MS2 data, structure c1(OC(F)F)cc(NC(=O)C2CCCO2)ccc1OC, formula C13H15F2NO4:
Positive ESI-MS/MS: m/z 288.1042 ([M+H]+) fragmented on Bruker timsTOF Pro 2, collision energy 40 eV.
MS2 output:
71.050 37
77.040 6
92.050 3
94.066 14
111.044 4
122.060 5
123.069 7
126.035 11
138.056 22
160.077 5
163.027 4
178.050 10
188.053 100
190.068 20
200.053 13
270.095 4
Ion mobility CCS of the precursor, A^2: 163.6
